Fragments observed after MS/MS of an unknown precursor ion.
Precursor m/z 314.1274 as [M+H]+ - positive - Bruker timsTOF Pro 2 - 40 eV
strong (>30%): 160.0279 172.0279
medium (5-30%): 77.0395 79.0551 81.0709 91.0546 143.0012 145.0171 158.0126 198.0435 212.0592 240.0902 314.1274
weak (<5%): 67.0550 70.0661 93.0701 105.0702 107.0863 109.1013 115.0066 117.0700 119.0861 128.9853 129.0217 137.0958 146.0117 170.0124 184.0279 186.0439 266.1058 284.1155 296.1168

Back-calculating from [M+H]+, 314.1274 - 1.0073 yields a neutral mass of 313.1201 Da.
Exam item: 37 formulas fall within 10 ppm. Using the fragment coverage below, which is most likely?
C14H20ClN3O3 +2.6 ppm, 100%
C13H20N3O4P +3.1 ppm, 100%
C12H16FN5O4 +4.8 ppm, 100%
Equal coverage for C14H20ClN3O3 and C13H20N3O4P in the MS/MS; the formula we report is C14H20ClN3O3 (+2.6 ppm, RDBE 6).
Fragment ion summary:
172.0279 C6H7ClN3O+, loss of C8H14O2
160.0279 C5H7ClN3O+, loss of C9H14O2
143.0012 C5H4ClN2O+, loss of C9H17NO2
91.0546 C7H7+, loss of C7H14ClN3O3
79.0551 C6H7+, loss of C8H14ClN3O3
Our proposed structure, COc1ncc(Cl)c(N2CCCC2C2COCCC2O)n1, matches the formula C14H20ClN3O3.
